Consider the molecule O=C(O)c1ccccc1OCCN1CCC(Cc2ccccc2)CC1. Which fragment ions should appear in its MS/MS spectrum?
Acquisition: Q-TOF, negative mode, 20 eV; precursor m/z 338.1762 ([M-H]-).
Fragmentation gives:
ABUNDANT (> 30 %): 93.0346 [C6H5O-] 174.1288 [C12H16N-] 338.1763 [C21H24NO3-]
LESS ABUNDANT (5–30 %): 91.0551 [C7H7-] 119.0505 [C8H7O-] 294.1855 [C20H24NO-]
LOW ABUNDANCE (≤ 5 %): 117.0717 [C9H9-]
CCS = 185.4
